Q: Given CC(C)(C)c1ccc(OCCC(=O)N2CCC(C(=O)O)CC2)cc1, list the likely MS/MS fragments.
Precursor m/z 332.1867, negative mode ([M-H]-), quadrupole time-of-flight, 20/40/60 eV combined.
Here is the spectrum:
- faint [below 5%]: 128.0722 [C6H10NO2-] / 134.0736 [C9H10O-]
- moderate [5-30%]: 133.0663 [C9H9O-] / 138.0928 [C8H12NO-]
- intense [above 30% of base peak]: 149.0976 [C10H13O-] / 182.0823 [C9H12NO3-] / 332.1869 [C19H26NO4-]
Ion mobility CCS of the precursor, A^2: 192.7
